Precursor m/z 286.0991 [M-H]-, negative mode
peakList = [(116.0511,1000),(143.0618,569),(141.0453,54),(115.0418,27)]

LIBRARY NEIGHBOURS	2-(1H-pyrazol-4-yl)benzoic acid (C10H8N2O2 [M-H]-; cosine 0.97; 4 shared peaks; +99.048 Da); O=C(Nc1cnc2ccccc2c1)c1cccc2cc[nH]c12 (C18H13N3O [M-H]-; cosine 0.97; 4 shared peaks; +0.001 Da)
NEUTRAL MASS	287.1059
CANDIDATE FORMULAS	C18H13N3O (+1.8 ppm), C10H14F5N3O (+2.3 ppm), C10H17F4N3S (-5.4 ppm), C9H21NO7S (+8.7 ppm); 31 CHNOPSFCl formulas within 10 ppm
FORMULA	C18H13N3O
SMILES	O=C(Nc1cnc2ccccc2c1)c1cccc2[nH]ccc12
INSTRUMENT	Bruker timsTOF Pro 2
COLLISION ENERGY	60 eV
CCS	168.8
